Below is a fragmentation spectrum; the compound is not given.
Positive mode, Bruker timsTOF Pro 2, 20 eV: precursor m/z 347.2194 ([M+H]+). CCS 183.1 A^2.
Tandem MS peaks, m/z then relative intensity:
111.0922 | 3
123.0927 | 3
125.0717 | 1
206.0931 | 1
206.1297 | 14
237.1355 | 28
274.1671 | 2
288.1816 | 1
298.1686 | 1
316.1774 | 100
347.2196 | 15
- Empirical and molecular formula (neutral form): C17H26N6O2
- Functional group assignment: lactam, secondary amine, pyrazole
- Can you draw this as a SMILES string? Cc1noc(CCCNC2CC(=O)N(C)C2c2c(C)nn(C)c2C)n1
